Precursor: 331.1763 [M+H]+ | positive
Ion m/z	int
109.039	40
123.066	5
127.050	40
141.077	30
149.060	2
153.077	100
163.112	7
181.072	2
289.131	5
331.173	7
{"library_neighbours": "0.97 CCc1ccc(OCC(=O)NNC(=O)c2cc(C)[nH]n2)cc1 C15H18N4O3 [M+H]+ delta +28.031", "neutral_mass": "330.1692", "formula": "C17H22N4O3", "smiles": "Cc1ccc(C(C)C)c(OCC(=O)NNC(=O)c2cc(C)[nH]n2)c1", "name": "N'-[(2-isopropyl-5-methylphenoxy)acetyl]-3-methyl-1H-pyrazole-5-carbohydrazide", "instrument": "Orbitrap ID-X", "collision_energy": "20% (normalized)"}
